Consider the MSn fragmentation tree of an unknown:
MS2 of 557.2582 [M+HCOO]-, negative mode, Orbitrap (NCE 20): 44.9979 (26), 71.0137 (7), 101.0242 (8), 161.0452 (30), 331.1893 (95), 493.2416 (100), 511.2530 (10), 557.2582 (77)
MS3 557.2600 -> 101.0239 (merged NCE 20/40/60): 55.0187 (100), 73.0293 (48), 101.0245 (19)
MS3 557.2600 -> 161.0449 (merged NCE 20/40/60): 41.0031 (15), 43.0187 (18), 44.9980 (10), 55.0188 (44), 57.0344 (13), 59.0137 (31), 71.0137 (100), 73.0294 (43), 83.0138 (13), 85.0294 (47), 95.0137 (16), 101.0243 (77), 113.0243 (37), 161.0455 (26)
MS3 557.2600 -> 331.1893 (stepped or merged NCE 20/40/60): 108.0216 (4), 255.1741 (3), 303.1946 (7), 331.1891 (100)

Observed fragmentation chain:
C27H41O12- -(C23H36O9)-> C4H5O3-
C27H41O12- -(C21H32O7)-> C6H9O5-
C27H41O12- -(C7H14O8)-> C20H27O4-
FORMULA: C26H40O10
CLASS: Carbohydrates and carbohydrate conjugates
SMILES: C=C1CCC2C(C)(CO)C(OC3OC(CO)C(O)C(O)C3O)CCC2(C)C1CC=C1C(=O)OCC1O
NAME: 3-O-beta-D-Glucopyranosylandrographolide
REPORTED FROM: Andrographis paniculata
